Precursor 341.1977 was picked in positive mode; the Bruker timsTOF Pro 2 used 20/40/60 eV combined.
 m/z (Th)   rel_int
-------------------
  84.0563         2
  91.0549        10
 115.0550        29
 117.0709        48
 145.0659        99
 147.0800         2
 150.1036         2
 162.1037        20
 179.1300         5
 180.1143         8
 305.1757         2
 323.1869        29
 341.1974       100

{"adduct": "[M+H]+", "formula": "C19H24N4O2", "smiles": "Cn1cnnc1C1CC(O)C(CNC(=O)c2cccc3c2CCC3)C1"}
